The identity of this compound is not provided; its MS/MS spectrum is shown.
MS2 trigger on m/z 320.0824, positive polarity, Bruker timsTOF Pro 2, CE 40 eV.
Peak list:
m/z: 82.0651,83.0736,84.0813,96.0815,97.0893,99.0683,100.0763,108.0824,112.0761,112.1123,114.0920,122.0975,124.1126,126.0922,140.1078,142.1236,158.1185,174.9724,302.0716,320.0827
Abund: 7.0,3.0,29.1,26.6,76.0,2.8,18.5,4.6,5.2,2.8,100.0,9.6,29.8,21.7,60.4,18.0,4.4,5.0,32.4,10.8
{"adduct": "[M+H]+", "formula": "C14H19Cl2NO3", "smiles": "C1(O)CCCN(CC(O)COc2c(Cl)cccc2Cl)C1"}
